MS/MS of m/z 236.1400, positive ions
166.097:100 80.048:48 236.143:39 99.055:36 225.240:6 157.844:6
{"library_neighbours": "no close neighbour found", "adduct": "[M+H-NH3]+", "formula": "C12H20N4O2", "fragments": "166.097 C8H12N3O+, 99.055 C4H7N2O+, 80.048 C5H6N+", "smiles": "COc1nc(C)nc(NCC(C)(C)C(N)=O)c1C", "instrument": "Bruker timsTOF Pro 2", "collision_energy": "stepped 20/40/60 eV", "ccs": "148.7"}
